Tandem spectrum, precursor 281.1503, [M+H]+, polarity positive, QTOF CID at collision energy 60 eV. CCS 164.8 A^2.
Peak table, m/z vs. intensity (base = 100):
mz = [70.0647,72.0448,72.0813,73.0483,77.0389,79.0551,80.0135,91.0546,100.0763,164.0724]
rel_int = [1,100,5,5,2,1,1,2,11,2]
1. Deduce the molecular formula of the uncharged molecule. C14H20N2O4
2. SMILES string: CN(C)C(=O)CCOC(=O)c1noc2c1CCCCC2
